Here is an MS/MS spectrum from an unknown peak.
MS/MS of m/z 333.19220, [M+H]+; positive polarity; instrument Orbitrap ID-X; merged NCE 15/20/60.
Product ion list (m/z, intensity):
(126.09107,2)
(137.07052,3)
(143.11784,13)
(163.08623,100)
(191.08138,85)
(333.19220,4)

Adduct [M+H]+ -> M = 333.19220 - 1.0073 = 332.1849 Da
We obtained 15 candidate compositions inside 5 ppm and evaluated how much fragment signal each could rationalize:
C17H24N4O3 +0.2 ppm, 100%
C10H24N10OS -1.8 ppm, 100%
C11H25N8O2P +3.4 ppm, 58%
Coverage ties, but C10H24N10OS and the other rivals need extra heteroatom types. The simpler C17H24N4O3 is right (+0.2 ppm; RDBE 8).
Here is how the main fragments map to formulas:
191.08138 C10H11N2O2+, loss of C7H14N2O
163.08623 C9H11N2O+, loss of C8H14N2O2
143.11784 C7H15N2O+, loss of C10H10N2O2
Fragments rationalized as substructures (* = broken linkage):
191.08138 *C(=O)C(C)n1nc2c(cc1=O)CCC2
163.08623 *C(C)n1nc2c(cc1=O)CCC2
143.11784 *NCCCN1CCCC1=O
Match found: C17H24N4O3 / CC(C(=O)NCCCN1CCCC1=O)n1nc2c(cc1=O)CCC2
